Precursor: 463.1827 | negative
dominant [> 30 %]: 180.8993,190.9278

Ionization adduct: [M+Cl]-. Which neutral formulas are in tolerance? C22H26F2N6O (-0.7 ppm), C24H29F5O (-1.3 ppm), C19H35F3N2OS2 (-2.3 ppm), C25H33O4P (+3.9 ppm), C11H29ClF4N10O (-4.1 ppm); 57 CHNOPSFCl formulas within 5 ppm. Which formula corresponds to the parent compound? C22H26F2N6O. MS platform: Orbitrap ID-X. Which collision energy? NCE 15/20 merged.
